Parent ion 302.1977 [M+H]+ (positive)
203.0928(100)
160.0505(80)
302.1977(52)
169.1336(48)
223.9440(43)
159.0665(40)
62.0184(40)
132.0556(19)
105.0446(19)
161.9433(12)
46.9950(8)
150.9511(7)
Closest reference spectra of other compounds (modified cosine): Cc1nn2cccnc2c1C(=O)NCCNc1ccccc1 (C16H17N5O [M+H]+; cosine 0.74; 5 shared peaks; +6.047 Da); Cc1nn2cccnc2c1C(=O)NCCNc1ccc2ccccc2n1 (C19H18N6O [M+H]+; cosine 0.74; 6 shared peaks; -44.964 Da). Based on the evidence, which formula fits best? C16H23N5O. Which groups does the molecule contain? amide; tertiary amine; pyridine; piperidine; pyrazole. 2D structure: CC1CCCN(CCNC(=O)c2c(N)nn3ccccc23)C1. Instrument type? Orbitrap ID-X. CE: NCE 20/30/60 merged.
